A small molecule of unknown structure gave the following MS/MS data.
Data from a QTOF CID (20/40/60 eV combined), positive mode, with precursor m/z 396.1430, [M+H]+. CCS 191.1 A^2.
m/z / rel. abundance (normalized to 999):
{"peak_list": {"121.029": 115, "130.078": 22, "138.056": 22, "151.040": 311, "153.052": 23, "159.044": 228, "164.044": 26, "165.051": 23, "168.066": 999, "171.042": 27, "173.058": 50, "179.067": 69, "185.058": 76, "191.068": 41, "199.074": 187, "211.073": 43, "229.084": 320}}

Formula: C20H20F3NO4
Smiles: O=C(NC1(c2cccc(C(F)(F)F)c2)CCOCC1)c1occ2c1CCOC2
Name: N-{4-[3-(trifluoromethyl)phenyl]oxan-4-yl}-4H,6H,7H-furo[3,4-c]pyran-1-carboxamide
